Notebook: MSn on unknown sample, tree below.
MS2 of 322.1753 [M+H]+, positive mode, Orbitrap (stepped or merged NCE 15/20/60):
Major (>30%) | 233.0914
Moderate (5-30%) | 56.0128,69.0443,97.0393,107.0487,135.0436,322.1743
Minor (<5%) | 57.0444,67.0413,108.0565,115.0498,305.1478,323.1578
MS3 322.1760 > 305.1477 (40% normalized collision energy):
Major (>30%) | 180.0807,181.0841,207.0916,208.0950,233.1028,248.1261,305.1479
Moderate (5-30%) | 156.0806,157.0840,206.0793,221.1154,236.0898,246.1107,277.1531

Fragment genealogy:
C16H24N3O4+ -(H3N)-> C16H21N2O4+
Q: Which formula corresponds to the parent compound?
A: C16H23N3O4
Q: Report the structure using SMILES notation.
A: COc1cc(CNC(C)(C)CO)ccc1OCc1nc(C)no1
